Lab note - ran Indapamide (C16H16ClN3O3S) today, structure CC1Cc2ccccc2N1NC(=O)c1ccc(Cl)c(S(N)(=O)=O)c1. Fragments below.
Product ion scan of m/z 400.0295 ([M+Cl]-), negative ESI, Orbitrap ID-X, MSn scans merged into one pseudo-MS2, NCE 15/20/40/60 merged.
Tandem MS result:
above 30% of base peak: 188.9650, 364.0513 [C16H15ClN3O3S-] | 5-30%: 41.9983 [CNO-], 77.9653 [NO2S-], 78.9731 [HNO2S-], 89.0268 [C6H3N-], 132.0325, 214.9680 [C7H4ClN2O2S-]
